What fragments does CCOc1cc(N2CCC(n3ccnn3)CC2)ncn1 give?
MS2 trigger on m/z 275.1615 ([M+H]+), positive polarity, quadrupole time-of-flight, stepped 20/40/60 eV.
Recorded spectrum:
mz=178.0985 int=100 (C9H12N3O+),
mz=206.1300 int=57 (C11H16N3O+),
mz=275.1623 int=37 (C13H19N6O+),
mz=124.0513 int=32 (C5H6N3O+),
mz=152.0827 int=9 (C7H10N3O+),
mz=150.0668 int=8 (C7H8N3O+),
mz=84.0816 int=5 (C5H10N+),
mz=136.0514 int=4 (C6H6N3O+)
